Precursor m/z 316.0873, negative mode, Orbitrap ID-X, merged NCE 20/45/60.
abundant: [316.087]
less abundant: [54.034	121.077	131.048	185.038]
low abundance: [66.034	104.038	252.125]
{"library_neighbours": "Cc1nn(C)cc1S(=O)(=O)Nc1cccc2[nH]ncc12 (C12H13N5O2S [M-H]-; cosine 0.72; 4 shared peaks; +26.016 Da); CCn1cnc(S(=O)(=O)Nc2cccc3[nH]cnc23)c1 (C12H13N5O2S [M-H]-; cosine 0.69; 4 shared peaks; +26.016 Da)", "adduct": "[M-H]-", "neutral_mass": "317.0946", "candidate_formulas": "C14H15N5O2S (-0.2 ppm), C9H18F2N3O5P (-2.0 ppm), C9H10F3N9O (-4.6 ppm), C16H16ClN3O2 (+4.6 ppm), C11H21F2NO3S2 (+4.7 ppm); 28 CHNOPSFCl formulas within 5 ppm", "formula": "C14H15N5O2S", "fragments": "185.038 C7H9N2O2S-, 131.048 C7H5N3-, 121.077 C7H9N2-, 66.034 C4H4N-", "groups": "aniline nitrogen; sulfonamide; benzene ring; pyrazole", "smiles": "Cn1nc(C2CC2)cc1S(=O)(=O)Nc1cccc2[nH]ncc12", "name": "3-cyclopropyl-N-(1H-indazol-4-yl)-1-methyl-1H-pyrazole-5-sulfonamide"}
